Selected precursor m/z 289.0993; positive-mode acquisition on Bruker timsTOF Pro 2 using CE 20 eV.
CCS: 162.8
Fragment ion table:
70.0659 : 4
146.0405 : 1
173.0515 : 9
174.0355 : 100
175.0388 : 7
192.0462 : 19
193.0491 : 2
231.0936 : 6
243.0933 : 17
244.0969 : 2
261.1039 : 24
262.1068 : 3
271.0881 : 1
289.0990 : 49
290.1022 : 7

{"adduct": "[M+H]+", "formula": "C15H13FN2O3", "groups": "lactone; amide; benzene ring; pyridine; aryl fluoride", "smiles": "CC1(NC(=O)c2cc(F)cc3cccnc23)CCOC1=O"}
